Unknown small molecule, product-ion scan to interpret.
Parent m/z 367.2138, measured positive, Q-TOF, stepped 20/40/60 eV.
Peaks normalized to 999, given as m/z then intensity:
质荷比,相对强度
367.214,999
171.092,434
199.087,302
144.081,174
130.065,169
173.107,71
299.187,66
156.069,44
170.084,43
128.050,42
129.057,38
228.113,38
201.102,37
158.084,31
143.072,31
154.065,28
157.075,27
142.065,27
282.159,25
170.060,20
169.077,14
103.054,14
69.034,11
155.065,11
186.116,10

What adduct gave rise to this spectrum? [M+H]+. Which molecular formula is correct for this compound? C21H26N4O2. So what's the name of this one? N-{1-[2-(dimethylamino)quinoline-4-carbonyl]piperidin-4-yl}cyclopropanecarboxamide. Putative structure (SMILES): CN(C)c1cc(C(=O)N2CCC(NC(=O)C3CC3)CC2)c2ccccc2n1.
